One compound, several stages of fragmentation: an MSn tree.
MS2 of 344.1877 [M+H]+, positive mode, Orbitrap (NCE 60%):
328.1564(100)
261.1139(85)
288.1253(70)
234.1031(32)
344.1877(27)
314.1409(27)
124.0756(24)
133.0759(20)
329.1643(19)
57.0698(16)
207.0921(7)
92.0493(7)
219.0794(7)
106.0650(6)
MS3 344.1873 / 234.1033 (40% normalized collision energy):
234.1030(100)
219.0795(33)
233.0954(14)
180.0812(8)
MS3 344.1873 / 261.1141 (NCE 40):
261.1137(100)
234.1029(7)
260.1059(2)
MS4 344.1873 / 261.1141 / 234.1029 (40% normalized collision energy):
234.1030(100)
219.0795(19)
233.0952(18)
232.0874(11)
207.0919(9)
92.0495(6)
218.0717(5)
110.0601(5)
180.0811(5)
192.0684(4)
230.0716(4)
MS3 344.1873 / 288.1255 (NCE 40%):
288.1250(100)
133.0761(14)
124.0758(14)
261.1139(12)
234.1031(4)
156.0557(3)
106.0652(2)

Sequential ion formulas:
C21H22N5+, minus C6H10N2 gives C15H12N3+
C21H22N5+, minus C4H8 gives C17H14N5+
Based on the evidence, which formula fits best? C21H21N5. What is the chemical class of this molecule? Organoheterocyclic compounds > Diazanaphthalenes > Benzodiazines. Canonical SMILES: Cc1cccc(-c2[nH]c(C(C)(C)C)nc2-c2ccc3nccnc3c2)n1.
